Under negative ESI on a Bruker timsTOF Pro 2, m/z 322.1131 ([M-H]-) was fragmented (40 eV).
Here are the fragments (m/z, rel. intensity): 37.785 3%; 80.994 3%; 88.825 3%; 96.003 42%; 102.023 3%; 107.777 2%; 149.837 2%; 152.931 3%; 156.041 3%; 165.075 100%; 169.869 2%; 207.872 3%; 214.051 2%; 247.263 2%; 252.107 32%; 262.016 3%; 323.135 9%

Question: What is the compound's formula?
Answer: C16H21NO4S
Question: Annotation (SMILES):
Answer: O=C(O)C1CN(C(=O)C2(c3cccs3)CCCCC2)CCO1
